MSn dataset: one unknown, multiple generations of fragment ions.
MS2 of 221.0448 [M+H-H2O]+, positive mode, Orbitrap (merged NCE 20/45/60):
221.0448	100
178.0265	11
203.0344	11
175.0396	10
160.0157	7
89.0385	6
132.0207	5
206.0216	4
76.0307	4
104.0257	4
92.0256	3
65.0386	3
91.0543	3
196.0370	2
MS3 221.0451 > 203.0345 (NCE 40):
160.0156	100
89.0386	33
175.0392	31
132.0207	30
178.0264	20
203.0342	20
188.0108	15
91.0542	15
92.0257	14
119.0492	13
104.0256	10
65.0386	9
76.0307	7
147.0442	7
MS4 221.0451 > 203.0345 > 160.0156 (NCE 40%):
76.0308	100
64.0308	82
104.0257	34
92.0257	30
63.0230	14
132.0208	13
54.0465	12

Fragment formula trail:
C11H9O5+ -(H2O)-> C11H7O4+ -(C2H3O)-> C9H4O3+
1. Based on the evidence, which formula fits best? C11H10O6
2. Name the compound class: Benzenoids > Benzene and substituted derivatives > Benzoic acids and derivatives
3. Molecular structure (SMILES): COc1cc2c(c(O)c1C(=O)O)C(=O)OCC2
